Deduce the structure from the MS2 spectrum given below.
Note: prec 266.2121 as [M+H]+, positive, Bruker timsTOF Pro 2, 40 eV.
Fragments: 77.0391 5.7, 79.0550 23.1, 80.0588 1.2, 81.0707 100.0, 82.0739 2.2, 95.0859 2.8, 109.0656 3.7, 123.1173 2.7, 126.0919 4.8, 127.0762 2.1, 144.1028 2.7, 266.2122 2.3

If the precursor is [M+H]+, then M = 266.2121 - 1.0073 = 265.2048 Da.
Note: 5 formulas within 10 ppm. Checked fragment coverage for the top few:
C9H27N7S -0.2 ppm, 1%
C13H28FNO3 -1.9 ppm, 0%
C16H27NO2 +2.4 ppm, 98%
C11H28ClN5 +5.7 ppm, 0%
The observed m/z 144.1028 matches C7H14NO2+, which is contained in C16H27NO2 and absent from C9H27N7S.
Best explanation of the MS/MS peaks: C16H27NO2 (+2.4 ppm, RDBE 4).
Fragments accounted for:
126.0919 C7H12NO+, loss of C9H16O
109.0656 C7H9O+, loss of C9H19NO
81.0707 C6H9+, loss of C10H19NO2
79.0550 C6H7+, loss of C10H21NO2
77.0391 C6H5+, loss of C10H23NO2
Result: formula C16H27NO2, SMILES C=CCC1(CNC2CCC(C(=O)O)CC2)CCCC1
